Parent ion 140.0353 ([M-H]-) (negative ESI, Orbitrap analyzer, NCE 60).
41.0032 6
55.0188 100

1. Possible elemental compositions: C6H7NO3 (-0.1 ppm), C4H9F2NS (+1.4 ppm)
2. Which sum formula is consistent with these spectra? C6H7NO3
3. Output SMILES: Cc1noc(C(=O)O)c1C
